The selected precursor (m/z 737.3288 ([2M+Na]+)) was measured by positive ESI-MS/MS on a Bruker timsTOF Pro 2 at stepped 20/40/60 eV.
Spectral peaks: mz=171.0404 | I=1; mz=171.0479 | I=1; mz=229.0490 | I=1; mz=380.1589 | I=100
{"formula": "C19H23N3O4", "precursor_ion": "C38H46N6NaO8+", "fragments": "380.1589 C19H23N3NaO4+", "rdbe": "10", "smiles": "Cc1cc(C(=O)N2CCCC(n3cccn3)C2)cc(C)c1OCC(=O)O", "name": "2-{2,6-dimethyl-4-[3-(1H-pyrazol-1-yl)piperidine-1-carbonyl]phenoxy}acetic acid"}
